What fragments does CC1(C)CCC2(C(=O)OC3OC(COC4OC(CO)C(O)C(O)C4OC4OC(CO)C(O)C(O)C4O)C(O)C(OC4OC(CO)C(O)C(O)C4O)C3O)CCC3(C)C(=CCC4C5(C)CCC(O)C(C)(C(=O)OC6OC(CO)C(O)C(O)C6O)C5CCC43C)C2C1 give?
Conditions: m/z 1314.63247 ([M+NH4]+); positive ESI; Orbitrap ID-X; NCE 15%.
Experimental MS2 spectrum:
above 30% of base peak: 325.11304 [C12H21O10+]. 5-30%: 145.04930 [C6H9O4+] / 163.05998 [C6H11O5+] / 289.09226 [C12H17O8+] / 441.33643 / 487.16626.
